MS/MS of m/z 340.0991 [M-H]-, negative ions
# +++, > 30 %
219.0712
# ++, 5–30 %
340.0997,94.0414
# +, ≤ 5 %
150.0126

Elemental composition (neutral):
C15H15N7OS
Identify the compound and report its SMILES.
O=C(Nc1ccncn1)N1CCN(c2ncnc3sccc23)CC1
Identity:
N-(pyrimidin-4-yl)-4-{thieno[2,3-d]pyrimidin-4-yl}piperazine-1-carboxamide
Which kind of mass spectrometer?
Bruker timsTOF Pro 2
Which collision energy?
20 eV
Collision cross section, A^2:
185.1
